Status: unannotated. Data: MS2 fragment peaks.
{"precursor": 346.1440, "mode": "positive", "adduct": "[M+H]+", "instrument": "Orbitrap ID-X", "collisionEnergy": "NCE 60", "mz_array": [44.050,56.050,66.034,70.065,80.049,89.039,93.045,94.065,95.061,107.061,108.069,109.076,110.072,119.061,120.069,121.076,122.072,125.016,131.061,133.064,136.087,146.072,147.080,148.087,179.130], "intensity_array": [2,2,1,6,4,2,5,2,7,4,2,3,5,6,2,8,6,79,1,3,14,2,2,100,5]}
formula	C17H20ClN5O
smiles	c1(Cl)ccc(CNC(=O)N(C)C2CN(c3ccc(C)nn3)C2)cc1
